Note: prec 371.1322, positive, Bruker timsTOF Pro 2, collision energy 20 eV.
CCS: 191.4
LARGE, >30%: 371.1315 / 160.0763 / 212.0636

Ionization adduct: [M+H]+
Which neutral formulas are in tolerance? C19H16F2N4O2 (+2.1 ppm), C19H19FN4OS (-3.9 ppm), C19H25ClFO2P (-4.2 ppm), C13H20F6O5 (+9.3 ppm); 119 CHNOPSFCl formulas within 10 ppm
What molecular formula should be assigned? C19H16F2N4O2
RDBE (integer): 13
Substructures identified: amide; lactam; benzene ring; pyridine; imidazole
Can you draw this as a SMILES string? CC(NC(=O)c1c(C(F)F)nc2ccccn12)c1ccc2c(c1)CC(=O)N2
